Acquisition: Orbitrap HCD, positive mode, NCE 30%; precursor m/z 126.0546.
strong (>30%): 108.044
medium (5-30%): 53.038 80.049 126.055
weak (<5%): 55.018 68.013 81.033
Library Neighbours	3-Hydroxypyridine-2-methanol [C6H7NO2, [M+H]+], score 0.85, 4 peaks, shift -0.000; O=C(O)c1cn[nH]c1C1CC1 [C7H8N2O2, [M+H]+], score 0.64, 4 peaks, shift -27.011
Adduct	[M+H]+
Formula	C6H7NO2
Fragments	108.044 C6H6NO+, 80.049 C5H6N+
Np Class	Alkaloids > Nicotinic acid alkaloids > Pyridine alkaloids
Smiles	OCc1ccc(O)cn1
Name	6-(hydroxymethyl)pyridin-3-ol
Reported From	Codonopsis pilosula
